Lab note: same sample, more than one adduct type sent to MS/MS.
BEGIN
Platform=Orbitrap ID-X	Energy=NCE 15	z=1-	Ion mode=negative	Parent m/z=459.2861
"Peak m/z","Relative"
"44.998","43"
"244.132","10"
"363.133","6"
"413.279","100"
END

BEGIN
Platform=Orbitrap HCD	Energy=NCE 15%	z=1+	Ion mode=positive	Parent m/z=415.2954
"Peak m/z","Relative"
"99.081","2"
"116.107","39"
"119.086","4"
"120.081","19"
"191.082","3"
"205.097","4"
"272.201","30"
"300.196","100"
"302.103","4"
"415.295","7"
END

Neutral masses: 414.2879 from 459.2861 as [M+HCOO]-; 414.2881 from 415.2954 as [M+H]+.
Formula	C25H38N2O3
Fragments	from the [M+H]+ precursor, 300.196 C19H26NO2+; 272.201 C18H26NO+; 120.081 C8H10N+; 119.086 C9H11+; 116.107 C6H14NO+
Smiles	CC(C)C1CCC(C(=O)NC(Cc2ccccc2)C(=O)NCC2CCOCC2)CC1
